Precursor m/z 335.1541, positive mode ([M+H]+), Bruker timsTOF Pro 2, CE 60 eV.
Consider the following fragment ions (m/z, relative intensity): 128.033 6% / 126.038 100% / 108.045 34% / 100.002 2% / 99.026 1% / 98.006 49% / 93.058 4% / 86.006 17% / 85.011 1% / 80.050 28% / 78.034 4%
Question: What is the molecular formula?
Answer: C16H22N4O2S
Question: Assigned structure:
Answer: CCCOc1ncccc1CNC(=O)NC(CC)c1nccs1
